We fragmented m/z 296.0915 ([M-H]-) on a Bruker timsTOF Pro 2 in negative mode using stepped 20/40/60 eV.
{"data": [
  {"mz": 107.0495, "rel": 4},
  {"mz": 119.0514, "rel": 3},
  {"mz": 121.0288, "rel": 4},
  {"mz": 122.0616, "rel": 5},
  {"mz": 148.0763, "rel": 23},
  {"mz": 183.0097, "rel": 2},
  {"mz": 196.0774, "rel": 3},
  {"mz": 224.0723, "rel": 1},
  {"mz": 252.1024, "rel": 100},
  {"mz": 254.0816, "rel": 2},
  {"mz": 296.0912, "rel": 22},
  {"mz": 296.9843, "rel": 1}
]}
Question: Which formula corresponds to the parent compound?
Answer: C17H15NO4
Question: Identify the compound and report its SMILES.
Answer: Cc1ccc2c(c1)OCCN2C(=O)c1cccc(C(=O)O)c1
